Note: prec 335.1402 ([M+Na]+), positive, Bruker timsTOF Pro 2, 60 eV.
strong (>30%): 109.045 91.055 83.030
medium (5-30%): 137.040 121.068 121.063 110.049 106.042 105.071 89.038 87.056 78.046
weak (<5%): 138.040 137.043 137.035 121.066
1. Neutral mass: 312.1508
2. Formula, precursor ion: C15H24N2NaO3S+
3. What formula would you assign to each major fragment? 109.045 C2H9N2OS+, 91.055 C7H7+, 87.056 C3H7N2O+
4. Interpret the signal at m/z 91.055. C7H7+
5. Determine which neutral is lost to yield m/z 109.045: C13H15NaO2
6. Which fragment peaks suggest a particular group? 91.055 = benzyl/tropylium
7. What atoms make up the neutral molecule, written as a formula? C15H24N2O3S
8. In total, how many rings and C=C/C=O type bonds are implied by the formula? 5
9. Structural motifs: urea; benzene ring
10. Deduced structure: CC(C)CC(NC(=O)NCCS(C)(=O)=O)c1ccccc1
11. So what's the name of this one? 3-(2-methanesulfonylethyl)-1-(3-methyl-1-phenylbutyl)urea
